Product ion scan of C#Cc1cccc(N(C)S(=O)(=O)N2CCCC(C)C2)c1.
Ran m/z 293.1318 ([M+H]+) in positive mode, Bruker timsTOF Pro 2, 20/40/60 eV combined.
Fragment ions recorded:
77.0390 18 C6H5+
98.0972 23 C6H12N+
101.0394 28 C8H5+
102.0470 20 C8H6+
103.0549 21 C8H7+
130.0662 100 C9H8N+
131.0734 59 C9H9N+
229.1705 22
CCS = 164.5
